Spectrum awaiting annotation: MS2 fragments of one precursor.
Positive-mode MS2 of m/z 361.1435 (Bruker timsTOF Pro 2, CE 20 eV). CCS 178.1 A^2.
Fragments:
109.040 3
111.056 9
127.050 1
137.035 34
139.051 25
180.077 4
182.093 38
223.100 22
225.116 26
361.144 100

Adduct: [M+H]+
Formula: C18H21ClN4O2
Smiles: Cc1c(Cl)cccc1N1CCCN(C(=O)Cn2cccnc2=O)CC1
